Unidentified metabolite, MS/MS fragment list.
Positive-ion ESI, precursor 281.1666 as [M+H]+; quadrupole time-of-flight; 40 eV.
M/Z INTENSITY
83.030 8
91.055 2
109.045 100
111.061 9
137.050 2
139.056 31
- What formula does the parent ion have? C15H22FN2O2+
- Annotation, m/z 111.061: C7H8F+
- Chemical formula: C15H21FN2O2
- Which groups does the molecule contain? amide, methoxy, secondary amine, benzene ring, piperidine, aryl fluoride
- Compound: 1-(4-{[(5-fluoro-2-methoxyphenyl)methyl]amino}piperidin-1-yl)ethan-1-one
- Predicted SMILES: COc1ccc(F)cc1CNC1CCN(C(C)=O)CC1
